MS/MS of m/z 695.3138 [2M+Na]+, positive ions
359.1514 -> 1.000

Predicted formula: C16H24N4O2S. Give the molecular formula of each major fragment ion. 359.1514 C16H24N4NaO2S+. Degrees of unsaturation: 7. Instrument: Bruker timsTOF Pro 2. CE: 20 eV. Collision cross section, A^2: 251.1.
